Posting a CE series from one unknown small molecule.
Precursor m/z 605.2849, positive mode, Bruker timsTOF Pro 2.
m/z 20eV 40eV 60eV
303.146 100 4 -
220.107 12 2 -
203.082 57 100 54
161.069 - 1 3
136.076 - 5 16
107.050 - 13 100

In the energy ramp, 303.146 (C15H19N4O3+) starts as the base peak and 107.050 (C7H7O+) ends as it.
Adduct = [2M+H]+
Fragments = 303.146 C15H19N4O3+; 220.107 C11H14N3O2+; 203.082 C11H11N2O2+; 136.076 C8H10NO+; 107.050 C7H7O+
Formula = C15H18N4O3
Name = 3-cyclopropyl-1-[(2-methoxyphenyl)(5-methyl-1,2,4-oxadiazol-3-yl)methyl]urea
Smiles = COc1ccccc1C(NC(=O)NC1CC1)c1noc(C)n1
